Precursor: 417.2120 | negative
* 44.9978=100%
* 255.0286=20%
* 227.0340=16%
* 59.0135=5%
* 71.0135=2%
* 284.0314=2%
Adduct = [M+HCOO]-
Formula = C19H32O7
Fragments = 59.0135 C2H3O2-; 44.9978 CHO2-
Rdbe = 4
Np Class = Terpenoids; Apocarotenoids; Megastigmanes
Groups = ketone; alcohol; glycoside
Smiles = CC1=C(CCC(C)OC2OC(CO)C(O)C(O)C2O)C(C)(C)CCC1=O
Name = Megastigm-5-en-4-one 9-glucoside
Reported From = Lamium album
Instrument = Orbitrap ID-X
Collision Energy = NCE 60
